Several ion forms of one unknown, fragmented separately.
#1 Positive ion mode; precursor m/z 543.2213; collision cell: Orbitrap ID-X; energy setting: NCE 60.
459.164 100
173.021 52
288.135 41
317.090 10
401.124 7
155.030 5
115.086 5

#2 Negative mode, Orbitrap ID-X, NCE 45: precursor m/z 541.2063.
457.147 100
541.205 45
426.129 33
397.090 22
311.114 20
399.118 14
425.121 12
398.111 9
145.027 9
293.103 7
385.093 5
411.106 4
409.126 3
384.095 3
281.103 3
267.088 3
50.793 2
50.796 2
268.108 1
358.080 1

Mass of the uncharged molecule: 542.2140 from 543.2213 as [M+H]+; 542.2136 from 541.2063 as [M-H]-.
1. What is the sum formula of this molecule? C28H29F3N4O4
2. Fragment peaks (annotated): from the [M-H]- precursor, 293.103 C16H13N4O2-, 145.027 C7H4F3-
3. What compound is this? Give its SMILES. FC(F)(F)c1cccc(C(=O)Nc2cnc(C)c(-c3cnc(OC4CCOCC4)c(N4CCOCC4)c3)c2)c1
